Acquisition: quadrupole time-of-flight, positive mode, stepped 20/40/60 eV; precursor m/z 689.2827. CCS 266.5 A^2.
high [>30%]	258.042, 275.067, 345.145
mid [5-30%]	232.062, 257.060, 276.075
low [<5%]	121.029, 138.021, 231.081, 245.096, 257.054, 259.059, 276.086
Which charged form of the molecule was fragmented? [2M+H]+. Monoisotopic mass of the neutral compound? 344.1372. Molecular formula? C18H20N2O5. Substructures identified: carboxylic acid, amide, benzene ring, furan. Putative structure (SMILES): CCC(C)(C)NC(=O)c1ccc(NC(=O)c2ccc(C(=O)O)o2)cc1.
